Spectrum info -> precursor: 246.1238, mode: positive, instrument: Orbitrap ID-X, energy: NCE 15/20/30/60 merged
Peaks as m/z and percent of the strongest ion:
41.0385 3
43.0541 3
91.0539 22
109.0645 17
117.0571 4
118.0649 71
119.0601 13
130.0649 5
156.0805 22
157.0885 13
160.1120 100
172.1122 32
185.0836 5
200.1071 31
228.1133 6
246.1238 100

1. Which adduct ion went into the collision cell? [M+H]+
2. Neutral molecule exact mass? 245.1164
3. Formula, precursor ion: C13H16N3O2+
4. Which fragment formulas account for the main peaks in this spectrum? 228.1133 C13H14N3O+, 91.0539 C7H7+, 43.0541 C3H7+
5. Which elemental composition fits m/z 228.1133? C13H14N3O+
6. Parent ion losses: H2O (water) to 228.1133
7. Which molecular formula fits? C13H15N3O2
8. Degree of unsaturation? 8
9. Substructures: carboxylic acid, benzene ring
10. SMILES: n1nc(C(=O)O)c(C(C)C)n1-c1ccc(C)cc1
11. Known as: 1-(4-methylphenyl)-5-(propan-2-yl)-1H-1,2,3-triazole-4-carboxylic acid
